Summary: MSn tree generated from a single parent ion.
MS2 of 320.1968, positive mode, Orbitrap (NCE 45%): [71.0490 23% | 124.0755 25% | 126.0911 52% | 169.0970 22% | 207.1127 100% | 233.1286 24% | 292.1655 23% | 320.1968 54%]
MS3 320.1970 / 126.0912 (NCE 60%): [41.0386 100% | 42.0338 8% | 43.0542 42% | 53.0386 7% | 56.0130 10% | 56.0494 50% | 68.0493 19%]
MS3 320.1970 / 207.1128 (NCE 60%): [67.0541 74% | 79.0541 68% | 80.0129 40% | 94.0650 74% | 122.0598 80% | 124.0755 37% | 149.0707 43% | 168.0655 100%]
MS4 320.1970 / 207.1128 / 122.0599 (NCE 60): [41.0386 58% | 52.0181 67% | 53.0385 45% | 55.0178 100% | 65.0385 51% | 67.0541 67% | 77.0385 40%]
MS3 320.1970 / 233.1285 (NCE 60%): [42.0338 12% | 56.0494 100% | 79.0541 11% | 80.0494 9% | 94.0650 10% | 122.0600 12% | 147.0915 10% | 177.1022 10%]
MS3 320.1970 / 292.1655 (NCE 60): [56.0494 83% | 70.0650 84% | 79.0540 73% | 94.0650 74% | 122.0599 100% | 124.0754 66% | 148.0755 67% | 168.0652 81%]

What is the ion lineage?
C17H26N3O3+, minus C10H14N2O2 gives C7H12NO+
C17H26N3O3+, minus C6H11NO gives C11H15N2O2+, minus C4H7NO gives C7H8NO+
C17H26N3O3+, minus C4H9NO gives C13H17N2O2+
C17H26N3O3+, minus C2H4 gives C15H22N3O3+
{"adduct": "[M+H]+", "formula": "C17H25N3O3", "smiles": "O=C(c1noc2c1CCCC2)N1CCCN(C2CCOC2)CC1"}
